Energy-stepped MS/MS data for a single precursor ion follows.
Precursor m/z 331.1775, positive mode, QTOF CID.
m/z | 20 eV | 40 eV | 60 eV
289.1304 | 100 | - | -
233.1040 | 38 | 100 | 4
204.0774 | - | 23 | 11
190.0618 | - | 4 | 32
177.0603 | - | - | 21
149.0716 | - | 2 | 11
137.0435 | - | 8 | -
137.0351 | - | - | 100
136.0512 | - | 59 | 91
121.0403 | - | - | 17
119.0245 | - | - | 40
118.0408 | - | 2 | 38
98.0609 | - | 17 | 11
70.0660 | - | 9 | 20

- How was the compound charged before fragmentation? [M+H]+
- Fragment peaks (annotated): 289.1304 C14H17N4O3+; 233.1040 C11H13N4O2+; 204.0774 C10H10N3O2+; 190.0618 C9H8N3O2+; 136.0512 C6H6N3O+; 121.0403 C6H5N2O+; 119.0245 C6H3N2O+; 118.0408 C6H4N3+
- Formula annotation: C17H22N4O3
- Which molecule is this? 1-(3-{3-[2-(propan-2-yloxy)pyridin-4-yl]-1,2,4-oxadiazol-5-yl}pyrrolidin-1-yl)propan-1-one
- Compound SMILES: CCC(=O)N1CCC(c2nc(-c3ccnc(OC(C)C)c3)no2)C1
